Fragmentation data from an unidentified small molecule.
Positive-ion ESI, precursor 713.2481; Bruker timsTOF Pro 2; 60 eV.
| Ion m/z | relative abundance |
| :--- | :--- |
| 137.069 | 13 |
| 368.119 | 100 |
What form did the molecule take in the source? [2M+Na]+
What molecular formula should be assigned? C15H18F3N3O3
Predicted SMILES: c1(CCNC(=O)N2CCC(C(N)=O)C2)ccc(OC(F)(F)F)cc1
